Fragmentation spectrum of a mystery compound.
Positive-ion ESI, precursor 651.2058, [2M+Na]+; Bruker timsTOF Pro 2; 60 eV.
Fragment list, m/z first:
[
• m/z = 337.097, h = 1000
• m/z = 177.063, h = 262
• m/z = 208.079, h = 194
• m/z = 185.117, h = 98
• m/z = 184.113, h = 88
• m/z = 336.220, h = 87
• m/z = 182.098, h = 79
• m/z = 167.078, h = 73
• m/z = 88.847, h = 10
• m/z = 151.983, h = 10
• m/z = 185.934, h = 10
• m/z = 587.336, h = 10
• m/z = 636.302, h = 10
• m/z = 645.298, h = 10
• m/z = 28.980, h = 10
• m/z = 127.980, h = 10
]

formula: C14H16F2N2O4
smiles: COC1CC(C(N)=O)N(C(=O)COc2ccc(F)cc2F)C1
